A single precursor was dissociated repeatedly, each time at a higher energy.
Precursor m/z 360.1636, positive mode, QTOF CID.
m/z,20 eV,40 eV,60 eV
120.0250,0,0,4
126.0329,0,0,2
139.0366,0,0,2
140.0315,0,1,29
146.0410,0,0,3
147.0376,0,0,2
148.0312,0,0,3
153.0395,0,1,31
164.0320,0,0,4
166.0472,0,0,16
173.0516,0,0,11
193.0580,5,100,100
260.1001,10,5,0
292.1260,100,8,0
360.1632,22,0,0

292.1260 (C15H16F2N3O+) dominates at low energy and 193.0580 (C10H7F2N2+) at high energy.
ADDUCT	[M+H]+
FRAGMENTS	292.1260 C15H16F2N3O+; 193.0580 C10H7F2N2+
FORMULA	C18H19F2N5O
SMILES	COC1CC(c2ncc[nH]2)N(Cc2ccn(-c3c(F)cccc3F)n2)C1
